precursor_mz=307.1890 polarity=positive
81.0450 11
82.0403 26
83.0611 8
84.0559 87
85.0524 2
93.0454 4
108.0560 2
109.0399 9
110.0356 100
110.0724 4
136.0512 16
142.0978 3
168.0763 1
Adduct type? [M+H]+. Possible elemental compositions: C14H22N6O2 (+4.2 ppm), C18H26O4 (-4.5 ppm), C14H30N2OS2 (+5.8 ppm), C11H23F5N4 (-8.4 ppm), C9H22F4N6O (+8.5 ppm); 18 CHNOPSFCl formulas within 10 ppm. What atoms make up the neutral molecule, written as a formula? C14H22N6O2. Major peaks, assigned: 136.0512 C6H6N3O+; 110.0356 C4H4N3O+; 84.0559 C3H6N3+; 82.0403 C3H4N3+; 81.0450 C4H5N2+. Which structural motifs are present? methoxy; urea; pyrazole. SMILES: COCCn1cc(NC(=O)Nc2ccnn2CC(C)C)cn1. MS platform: Bruker timsTOF Pro 2. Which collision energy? 60 eV.
